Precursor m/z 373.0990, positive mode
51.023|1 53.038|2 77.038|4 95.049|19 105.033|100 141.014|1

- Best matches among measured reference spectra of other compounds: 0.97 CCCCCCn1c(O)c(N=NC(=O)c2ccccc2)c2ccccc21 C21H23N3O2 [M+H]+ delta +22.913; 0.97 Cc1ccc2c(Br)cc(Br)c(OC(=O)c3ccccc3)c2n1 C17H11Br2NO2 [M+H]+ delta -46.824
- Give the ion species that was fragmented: [M+H]+
- Formula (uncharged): C19H14F2N2O4
- Determine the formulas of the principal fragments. 105.033 C7H5O+; 77.038 C6H5+
- Calculate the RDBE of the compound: 13
- functional_groups: ester, amide, benzene ring, aryl fluoride
- Structure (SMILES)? O=C(CNC(=O)c1ccccc1)OCc1cc(-c2ccc(F)cc2F)on1
- Which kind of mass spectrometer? Orbitrap ID-X
- Collision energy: NCE 60%
